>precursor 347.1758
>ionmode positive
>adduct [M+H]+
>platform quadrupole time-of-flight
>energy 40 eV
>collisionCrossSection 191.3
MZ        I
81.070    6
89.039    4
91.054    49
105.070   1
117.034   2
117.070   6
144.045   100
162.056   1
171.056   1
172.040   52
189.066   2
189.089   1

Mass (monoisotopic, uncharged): 346.1681. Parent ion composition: C22H23N2O2+. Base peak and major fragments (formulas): 172.040 C10H6NO2+, 144.045 C9H6NO+, 117.070 C9H9+, 91.054 C7H7+, 81.070 C6H9+. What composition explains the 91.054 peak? C7H7+. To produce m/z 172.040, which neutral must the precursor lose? C12H17N. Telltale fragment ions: 91.054 = benzyl/tropylium. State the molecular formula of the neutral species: C22H22N2O2. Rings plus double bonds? 13. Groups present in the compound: amide; benzene ring; pyridine. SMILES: O=c1[nH]c(C(=O)NC2CCCC(c3ccccc3)C2)cc2ccccc12.
